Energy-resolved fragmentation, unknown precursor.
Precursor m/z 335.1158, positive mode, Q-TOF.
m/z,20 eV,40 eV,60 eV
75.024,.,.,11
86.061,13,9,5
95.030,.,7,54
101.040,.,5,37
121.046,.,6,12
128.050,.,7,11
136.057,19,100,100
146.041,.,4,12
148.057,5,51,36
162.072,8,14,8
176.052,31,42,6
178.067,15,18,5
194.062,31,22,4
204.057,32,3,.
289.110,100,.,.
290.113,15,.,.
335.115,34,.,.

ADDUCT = [M+H]+
FRAGMENTS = 289.110 C14H14FN4O2+, 204.057 C10H7FN3O+, 95.030 C6H4F+, 86.061 C4H8NO+
FORMULA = C15H15FN4O4
SMILES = Cc1c(C(=O)N2CCOCC2C(=O)O)nnn1-c1ccc(F)cc1
